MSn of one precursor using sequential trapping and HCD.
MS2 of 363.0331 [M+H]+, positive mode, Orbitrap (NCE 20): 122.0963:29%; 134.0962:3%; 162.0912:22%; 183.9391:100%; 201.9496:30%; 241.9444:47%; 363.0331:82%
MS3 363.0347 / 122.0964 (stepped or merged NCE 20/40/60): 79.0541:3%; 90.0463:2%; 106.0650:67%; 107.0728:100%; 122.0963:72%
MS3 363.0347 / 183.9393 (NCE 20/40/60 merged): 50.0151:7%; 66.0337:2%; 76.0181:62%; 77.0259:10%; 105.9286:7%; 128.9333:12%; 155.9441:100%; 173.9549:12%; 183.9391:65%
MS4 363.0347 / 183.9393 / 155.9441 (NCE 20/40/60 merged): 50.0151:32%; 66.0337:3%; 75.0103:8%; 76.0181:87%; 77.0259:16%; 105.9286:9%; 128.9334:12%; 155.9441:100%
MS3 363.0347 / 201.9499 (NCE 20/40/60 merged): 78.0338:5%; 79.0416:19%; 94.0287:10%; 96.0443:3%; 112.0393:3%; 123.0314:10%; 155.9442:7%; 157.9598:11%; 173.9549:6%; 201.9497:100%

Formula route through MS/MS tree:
C16H16BrN2O3+, minus C8H4BrNO3 gives C8H12N+
C16H16BrN2O3+, minus C10H13NO2 gives C6H3BrNO+, minus CO gives C5H3BrN+
C16H16BrN2O3+, minus C10H11NO gives C6H5BrNO2+
Question: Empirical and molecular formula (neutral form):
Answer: C16H15BrN2O3
Question: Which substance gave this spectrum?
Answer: [methyl(3-methylphenyl)carbamoyl]methyl 5-bromopyridine-3-carboxylate
Question: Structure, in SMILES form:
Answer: Cc1cccc(N(C)C(=O)COC(=O)c2cncc(Br)c2)c1
